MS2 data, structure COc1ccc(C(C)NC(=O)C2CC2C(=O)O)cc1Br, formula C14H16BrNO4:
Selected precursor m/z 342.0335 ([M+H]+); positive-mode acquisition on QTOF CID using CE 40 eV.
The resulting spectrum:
(91.0546,11%) (C7H7+); (112.0394,4%) (C5H6NO2+); (119.0493,16%); (134.0729,91%) (C9H10O+); (197.9679,3%) (C8H7BrO+); (212.9915,100%) (C9H10BrO+)
